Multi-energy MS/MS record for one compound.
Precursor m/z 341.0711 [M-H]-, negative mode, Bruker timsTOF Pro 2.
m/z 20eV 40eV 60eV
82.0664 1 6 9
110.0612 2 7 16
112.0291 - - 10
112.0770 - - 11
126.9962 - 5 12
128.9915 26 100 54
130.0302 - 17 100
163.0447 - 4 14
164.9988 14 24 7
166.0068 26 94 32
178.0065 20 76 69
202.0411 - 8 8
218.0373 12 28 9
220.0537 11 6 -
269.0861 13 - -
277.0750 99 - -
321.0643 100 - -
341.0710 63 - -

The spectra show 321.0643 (C15H14ClN2O4-) as the strongest signal at low energy, with 130.0302 (C8H4NO-) taking its place at high energy.
1. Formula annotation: C15H16ClFN2O4
2. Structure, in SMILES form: CNC(=O)C1CCC(C(=O)O)N(C(=O)c2cc(Cl)ccc2F)C1
